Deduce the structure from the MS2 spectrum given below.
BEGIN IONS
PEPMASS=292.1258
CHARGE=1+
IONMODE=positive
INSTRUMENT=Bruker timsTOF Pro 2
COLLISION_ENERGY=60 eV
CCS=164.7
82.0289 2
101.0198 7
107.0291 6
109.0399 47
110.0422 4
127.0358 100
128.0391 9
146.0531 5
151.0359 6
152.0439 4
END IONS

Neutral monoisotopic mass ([M+H]+): 292.1258 - 1.0073 = 291.1185 Da
My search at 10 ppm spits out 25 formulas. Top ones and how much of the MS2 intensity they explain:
C15H15F2N3O +0.7 ppm, 93%
C9H17N5O6 +2.2 ppm, 83%
C12H16F3N3O2 -3.2 ppm, 90%
Result: C15H15F2N3O explains the most MS/MS signal at +0.7 ppm, RDBE 9.
Interpretation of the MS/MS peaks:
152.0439 C9H6F2+, loss of C6H10N3O
151.0359 C9H5F2+, loss of C6H11N3O
127.0358 C7H5F2+, loss of C8H11N3O
109.0399 C5H5N2O+, loss of C10H11F2N
107.0291 C7H4F+, loss of C8H12FN3O
So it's Cn1cc(C(=O)NC(c2cc(F)ccc2F)C2CC2)cn1, which fits C15H15F2N3O.
